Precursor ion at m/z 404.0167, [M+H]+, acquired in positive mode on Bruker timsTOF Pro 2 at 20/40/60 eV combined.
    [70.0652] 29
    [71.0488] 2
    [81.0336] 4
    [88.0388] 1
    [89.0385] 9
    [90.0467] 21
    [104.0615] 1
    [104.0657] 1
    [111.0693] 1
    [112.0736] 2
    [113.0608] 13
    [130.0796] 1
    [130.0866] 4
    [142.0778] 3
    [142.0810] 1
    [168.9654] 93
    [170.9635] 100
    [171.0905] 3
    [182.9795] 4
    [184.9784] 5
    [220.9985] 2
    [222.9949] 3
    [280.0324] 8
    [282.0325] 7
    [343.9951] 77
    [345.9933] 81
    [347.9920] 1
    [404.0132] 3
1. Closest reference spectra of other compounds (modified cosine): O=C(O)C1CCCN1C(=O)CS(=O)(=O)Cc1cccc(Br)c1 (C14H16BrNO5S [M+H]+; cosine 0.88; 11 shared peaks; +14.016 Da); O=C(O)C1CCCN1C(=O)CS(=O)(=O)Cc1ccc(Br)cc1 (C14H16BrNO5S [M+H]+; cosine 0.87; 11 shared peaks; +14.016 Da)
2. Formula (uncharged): C15H18BrNO5S
3. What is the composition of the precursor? C15H19BrNO5S+
4. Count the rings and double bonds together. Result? 7
5. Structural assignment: COC(=O)C(NC(=O)CS(=O)(=O)Cc1cccc(Br)c1)C1CC1
